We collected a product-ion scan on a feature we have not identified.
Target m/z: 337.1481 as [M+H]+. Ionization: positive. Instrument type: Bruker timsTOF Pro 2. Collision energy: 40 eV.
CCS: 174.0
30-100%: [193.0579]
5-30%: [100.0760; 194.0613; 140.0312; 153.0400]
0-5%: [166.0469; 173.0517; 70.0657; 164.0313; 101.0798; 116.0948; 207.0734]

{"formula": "C16H18F2N4O2", "groups": "amide; tertiary amine; benzene ring; morpholine; pyrazole; aryl fluoride", "smiles": "C1COC(C(=O)NCc2ccn(-c3c(F)cccc3F)n2)CN1C"}
